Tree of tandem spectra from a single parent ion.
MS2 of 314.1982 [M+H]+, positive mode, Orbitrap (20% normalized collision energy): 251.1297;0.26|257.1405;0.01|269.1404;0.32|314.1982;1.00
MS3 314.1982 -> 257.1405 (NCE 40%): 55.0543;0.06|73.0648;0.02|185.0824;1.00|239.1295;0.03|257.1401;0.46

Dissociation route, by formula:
C17H24N5O+ -(C3H7N)-> C14H17N4O+
Neutral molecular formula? C17H23N5O
Which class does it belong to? Imidazoquinolines
Inferred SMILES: CCNCc1nc2c(N)nc3ccccc3c2n1CC(C)(C)O
Substance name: Gardiquimod
